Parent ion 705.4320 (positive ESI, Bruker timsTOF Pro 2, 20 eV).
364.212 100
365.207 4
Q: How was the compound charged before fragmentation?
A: [2M+Na]+
Q: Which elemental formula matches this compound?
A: C19H27N5O
Q: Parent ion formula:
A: C38H54N10NaO2+
